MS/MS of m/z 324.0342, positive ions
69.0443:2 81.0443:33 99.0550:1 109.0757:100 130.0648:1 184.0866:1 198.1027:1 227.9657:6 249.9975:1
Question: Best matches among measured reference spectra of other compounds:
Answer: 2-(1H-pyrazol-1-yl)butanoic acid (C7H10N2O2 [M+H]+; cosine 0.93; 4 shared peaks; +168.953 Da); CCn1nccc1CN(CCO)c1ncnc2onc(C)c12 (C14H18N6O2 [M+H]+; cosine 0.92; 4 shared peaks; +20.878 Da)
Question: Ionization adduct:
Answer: [M+H]+
Question: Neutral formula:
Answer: C13H14BrN3O2
Question: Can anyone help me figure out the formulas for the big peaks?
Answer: 227.9657 C8H7BrNO2+, 109.0757 C6H9N2+, 81.0443 C4H5N2+
Question: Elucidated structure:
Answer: c1c(Br)cc(NCCCn2cccn2)cc1C(=O)O
Question: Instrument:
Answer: Orbitrap ID-X
Question: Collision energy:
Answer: NCE 60
